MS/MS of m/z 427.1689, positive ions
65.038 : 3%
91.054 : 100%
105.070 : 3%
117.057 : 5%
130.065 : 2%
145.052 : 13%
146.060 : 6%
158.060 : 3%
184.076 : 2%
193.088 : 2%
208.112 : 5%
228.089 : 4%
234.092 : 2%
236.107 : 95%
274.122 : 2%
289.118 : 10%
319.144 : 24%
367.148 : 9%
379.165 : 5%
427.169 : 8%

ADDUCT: [M+H]+
FORMULA: C23H26N2O4S
DIAGNOSTIC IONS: 91.054 = benzyl/tropylium
GROUPS: ester, amide, methoxy, thioether, benzene ring, indole
SMILES: COC(=O)C(CCSC)NC(=O)Cn1ccc2cc(OCc3ccccc3)ccc21
INSTRUMENT: Orbitrap ID-X
COLLISION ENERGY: NCE 20/30/60 merged
